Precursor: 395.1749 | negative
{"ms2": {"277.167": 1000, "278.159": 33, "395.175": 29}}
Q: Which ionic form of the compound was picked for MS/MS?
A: [M-H]-
Q: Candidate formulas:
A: C18H28N4O4S (-2.4 ppm), C18H28F4N2OS (-9.3 ppm), C20H26F2N2O4 (-9.8 ppm); 97 CHNOPSFCl formulas within 10 ppm
Q: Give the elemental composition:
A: C18H28N4O4S
Q: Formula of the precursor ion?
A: C18H27N4O4S-
Q: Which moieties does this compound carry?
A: amide, sulfone, tertiary amine, pyrazole
Q: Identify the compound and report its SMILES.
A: Cc1cc(NC(=O)CN2CCOCC3(CCC3)C2)n(C2CCS(=O)(=O)C2)n1
Q: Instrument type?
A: Bruker timsTOF Pro 2
Q: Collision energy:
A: 20 eV
Q: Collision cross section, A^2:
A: 205.7
